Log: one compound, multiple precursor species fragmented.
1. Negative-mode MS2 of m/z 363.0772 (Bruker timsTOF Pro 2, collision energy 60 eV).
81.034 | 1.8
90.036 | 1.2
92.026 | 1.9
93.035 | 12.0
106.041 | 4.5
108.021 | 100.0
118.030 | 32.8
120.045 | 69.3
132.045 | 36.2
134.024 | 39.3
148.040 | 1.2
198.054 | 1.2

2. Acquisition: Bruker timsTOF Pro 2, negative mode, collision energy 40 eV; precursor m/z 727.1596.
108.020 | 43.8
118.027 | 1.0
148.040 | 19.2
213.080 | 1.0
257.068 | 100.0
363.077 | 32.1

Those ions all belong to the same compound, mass 364.0845 from 363.0772 as [M-H]-; 364.0834 from 727.1596 as [2M-H]-.
Elemental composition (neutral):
C15H16N4O5S
What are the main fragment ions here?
from the [2M-H]- precursor, 257.068 C12H9N4O3-; 148.040 C8H6NO2-; 108.020 C4H2N3O-
Connectivity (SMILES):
CS(=O)(=O)CCn1ccc(NC(=O)Cn2c(=O)oc3ccccc32)n1
